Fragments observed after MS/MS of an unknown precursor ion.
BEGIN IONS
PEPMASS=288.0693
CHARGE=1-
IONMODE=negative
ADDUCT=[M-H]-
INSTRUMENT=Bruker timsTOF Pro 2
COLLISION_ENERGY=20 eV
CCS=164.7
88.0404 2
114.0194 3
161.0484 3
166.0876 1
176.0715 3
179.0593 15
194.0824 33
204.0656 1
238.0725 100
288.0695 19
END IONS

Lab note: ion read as [M-H]-, so M = 288.0693 + 1.0073 = 289.0766 Da.
The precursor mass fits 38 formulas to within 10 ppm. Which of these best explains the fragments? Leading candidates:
C12H13F2NO5 +1.4 ppm, 100%
C7H14ClF2N5O3 +4.3 ppm, 100%
C12H16FNO4S -6.3 ppm, 100%
While C12H13F2NO5 and C7H14ClF2N5O3 explain an equal share of the peaks, the assignment goes to C12H13F2NO5 (+1.4 ppm, RDBE 6).
Annotated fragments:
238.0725 C11H12NO5-, loss of CF2
194.0824 C10H12NO3-, loss of C2F2O2
179.0593 C9H9NO3-, loss of C3H3F2O2
161.0484 C9H7NO2-, loss of C3H5F2O3
Interpreted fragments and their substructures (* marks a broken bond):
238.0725 *Oc1c(OC)cccc1C(=O)NC(C)C(=O)O
194.0824 *Oc1c(OC)cccc1C(=O)NC(*)C
Final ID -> COc1cccc(C(=O)NC(C)C(=O)O)c1OC(F)F | C12H13F2NO5
